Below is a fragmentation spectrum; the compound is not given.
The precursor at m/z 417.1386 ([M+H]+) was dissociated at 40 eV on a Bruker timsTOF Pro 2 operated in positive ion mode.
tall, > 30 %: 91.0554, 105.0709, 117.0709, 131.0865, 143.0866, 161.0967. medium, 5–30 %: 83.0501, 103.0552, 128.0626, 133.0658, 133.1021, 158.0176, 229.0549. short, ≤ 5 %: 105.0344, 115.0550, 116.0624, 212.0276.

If [M+H]+ is correct, the neutral compound is 417.1386 - 1.0073 = 416.1313 Da.
Accurate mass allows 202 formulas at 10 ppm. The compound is C22H22ClFN2O3 (+2.5 ppm, 12 rings plus double bonds).
The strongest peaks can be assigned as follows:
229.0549 C10H11ClFN2O+, loss of C12H12O2
212.0276 C10H8ClFNO+, loss of C12H15NO2
158.0176 C7H6ClFN+, loss of C15H17NO3
83.0501 C5H7O+, loss of C17H16ClFN2O2
Substructures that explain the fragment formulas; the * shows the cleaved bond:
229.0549 *NC1CCN(c2ccc(F)c(Cl)c2)C1=O
212.0276 *C1CCN(c2ccc(F)c(Cl)c2)C1=O
158.0176 *CN(*)c1ccc(F)c(Cl)c1
83.0501 *C1(*)CCOCC1
Hence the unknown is C1COCCC1(C(=O)NC1CCN(c2ccc(F)c(Cl)c2)C1=O)c1ccccc1, corresponding to C22H22ClFN2O3.
